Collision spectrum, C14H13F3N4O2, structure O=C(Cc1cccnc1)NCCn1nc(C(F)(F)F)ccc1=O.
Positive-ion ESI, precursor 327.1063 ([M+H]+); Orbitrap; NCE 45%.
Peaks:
+++ >30%: 92.0493 [C6H6N+] / 120.0443 [C7H6NO+] / 163.0865 [C9H11N2O+] / 191.0427 [C7H6F3N2O+]
+ <5%: 44.0495 [C2H6N+] / 65.0386 / 208.0692 [C7H9F3N3O+] / 327.1060 [C14H14F3N4O2+]
